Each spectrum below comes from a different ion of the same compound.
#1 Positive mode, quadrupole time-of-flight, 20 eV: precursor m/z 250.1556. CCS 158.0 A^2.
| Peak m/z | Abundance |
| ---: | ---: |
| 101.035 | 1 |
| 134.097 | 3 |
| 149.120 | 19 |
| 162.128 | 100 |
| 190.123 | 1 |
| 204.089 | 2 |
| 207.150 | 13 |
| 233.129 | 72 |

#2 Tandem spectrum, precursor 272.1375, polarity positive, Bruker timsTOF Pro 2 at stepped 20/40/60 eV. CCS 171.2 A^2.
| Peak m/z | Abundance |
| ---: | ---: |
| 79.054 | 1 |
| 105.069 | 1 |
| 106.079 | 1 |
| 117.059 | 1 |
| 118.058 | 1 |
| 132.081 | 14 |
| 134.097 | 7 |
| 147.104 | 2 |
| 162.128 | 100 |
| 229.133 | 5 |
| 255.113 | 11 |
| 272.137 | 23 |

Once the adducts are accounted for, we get 249.1483 from 250.1556 as [M+H]+, 249.1483 from 272.1375 as [M+Na]+.
Formula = C13H19N3O2
Fragments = from the [M+H]+ precursor, 233.129 C13H17N2O2+; 207.150 C12H19N2O+; 162.128 C11H16N+; 149.120 C10H15N+
Name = {2-[(2,4-dimethylphenyl)(ethyl)amino]acetyl}urea
Smiles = CCN(CC(=O)NC(N)=O)c1ccc(C)cc1C
